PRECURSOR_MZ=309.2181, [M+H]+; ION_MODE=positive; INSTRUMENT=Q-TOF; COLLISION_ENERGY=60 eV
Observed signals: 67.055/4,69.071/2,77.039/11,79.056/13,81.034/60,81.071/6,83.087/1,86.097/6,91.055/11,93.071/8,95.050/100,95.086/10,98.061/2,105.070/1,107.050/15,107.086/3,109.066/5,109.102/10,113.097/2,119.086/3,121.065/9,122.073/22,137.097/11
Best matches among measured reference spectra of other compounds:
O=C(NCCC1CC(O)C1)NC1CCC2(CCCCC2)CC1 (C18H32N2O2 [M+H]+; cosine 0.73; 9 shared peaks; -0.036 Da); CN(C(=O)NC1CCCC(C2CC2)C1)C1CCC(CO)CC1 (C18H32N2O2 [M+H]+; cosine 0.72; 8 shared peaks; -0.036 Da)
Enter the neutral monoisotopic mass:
308.2100
State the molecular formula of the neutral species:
C17H28N2O3
Label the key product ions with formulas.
122.073 C8H10O+; 107.050 C7H7O+; 95.050 C6H7O+; 81.034 C5H5O+; 79.056 C6H7+
Proposed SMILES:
CC(NC(=O)NC(c1ccco1)C(C)(C)C)C1CCOCC1
